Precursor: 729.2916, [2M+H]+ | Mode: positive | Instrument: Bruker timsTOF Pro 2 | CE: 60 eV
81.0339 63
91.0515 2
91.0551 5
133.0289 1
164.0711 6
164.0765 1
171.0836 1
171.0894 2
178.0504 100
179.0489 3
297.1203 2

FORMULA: C21H20N2O4
PRECURSOR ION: C42H41N4O8+
FRAGMENTS: 178.0504 C9H8NO3+; 91.0551 C7H7+; 81.0339 C5H5O+
DIAGNOSTIC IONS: 91.0551 = benzyl/tropylium
SMILES: NC(=O)COc1cccc(C(=O)N(Cc2ccccc2)Cc2ccco2)c1
